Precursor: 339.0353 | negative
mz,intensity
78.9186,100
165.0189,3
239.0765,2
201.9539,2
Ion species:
[M-H]-
What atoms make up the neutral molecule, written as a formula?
C14H17BrN2O3
Which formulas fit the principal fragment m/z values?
78.9186 Br-
Precursor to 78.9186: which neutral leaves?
C14H16N2O3
Key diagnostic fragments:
78.9186 = bromide
Annotated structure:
Cc1cc(C(=O)NC(C)(C)c2c(C)noc2C)oc1Br
Identity:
5-bromo-N-[2-(3,5-dimethyl-1,2-oxazol-4-yl)propan-2-yl]-4-methylfuran-2-carboxamide
MS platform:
Bruker timsTOF Pro 2
CE:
40 eV
CCS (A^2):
173.1
